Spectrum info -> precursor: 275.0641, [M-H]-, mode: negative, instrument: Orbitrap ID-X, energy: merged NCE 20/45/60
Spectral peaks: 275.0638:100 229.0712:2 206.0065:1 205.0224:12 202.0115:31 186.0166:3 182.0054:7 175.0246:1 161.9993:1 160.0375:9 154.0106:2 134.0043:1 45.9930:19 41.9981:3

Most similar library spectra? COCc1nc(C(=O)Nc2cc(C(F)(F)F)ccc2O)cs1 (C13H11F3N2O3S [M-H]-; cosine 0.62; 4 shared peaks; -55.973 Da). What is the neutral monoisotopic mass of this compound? 276.0722. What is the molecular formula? C11H11F3N2O3. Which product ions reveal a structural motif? 41.9981 = cyanate. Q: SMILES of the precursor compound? CC(C)C(=O)Nc1ccc([N+](=O)[O-])c(C(F)(F)F)c1. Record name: flutamide.
